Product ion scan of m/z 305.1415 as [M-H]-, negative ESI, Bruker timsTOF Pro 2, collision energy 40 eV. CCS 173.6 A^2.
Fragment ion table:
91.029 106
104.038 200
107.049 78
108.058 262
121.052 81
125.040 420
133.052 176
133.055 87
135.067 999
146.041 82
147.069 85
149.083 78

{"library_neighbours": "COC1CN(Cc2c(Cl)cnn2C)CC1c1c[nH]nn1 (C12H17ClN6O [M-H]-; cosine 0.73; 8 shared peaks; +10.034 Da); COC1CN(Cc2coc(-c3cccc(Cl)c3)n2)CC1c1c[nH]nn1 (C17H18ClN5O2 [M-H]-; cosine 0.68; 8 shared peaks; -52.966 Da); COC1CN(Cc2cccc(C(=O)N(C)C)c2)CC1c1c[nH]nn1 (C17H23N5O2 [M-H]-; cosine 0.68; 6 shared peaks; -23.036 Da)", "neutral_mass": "306.1492", "formula": "C15H19FN4O2", "fragments": "135.067 C6H7N4-, 133.052 C6H5N4-, 104.038 C6H4N2-", "rdbe": "8", "groups": "methoxy, tertiary amine, benzene ring, pyrrolidine, aryl fluoride", "smiles": "COc1ccc(F)cc1CN1CC(OC)C(c2c[nH]nn2)C1"}
